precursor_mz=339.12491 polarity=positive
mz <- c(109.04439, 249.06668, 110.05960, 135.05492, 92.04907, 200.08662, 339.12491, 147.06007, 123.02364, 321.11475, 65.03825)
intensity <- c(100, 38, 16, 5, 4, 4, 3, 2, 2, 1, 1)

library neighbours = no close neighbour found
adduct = [M+H]+
formula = C18H15FN4O2
diagnostic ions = 109.04439 = fluorobenzyl
smiles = Cc1cccc(NC(=O)c2ccc(=O)n(Cc3cccc(F)c3)n2)n1
instrument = Orbitrap ID-X
collision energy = NCE 45%
